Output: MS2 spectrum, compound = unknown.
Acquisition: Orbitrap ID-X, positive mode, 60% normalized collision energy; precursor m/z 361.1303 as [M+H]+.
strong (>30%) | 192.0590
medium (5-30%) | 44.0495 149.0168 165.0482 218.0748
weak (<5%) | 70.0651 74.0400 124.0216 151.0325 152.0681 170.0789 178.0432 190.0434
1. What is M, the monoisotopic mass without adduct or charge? 360.1232
2. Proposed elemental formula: C15H19F3N4OS
3. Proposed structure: n1cnc(N2CCN(CC(C)(O)C(F)(F)F)CC2)c2cc(C)sc12
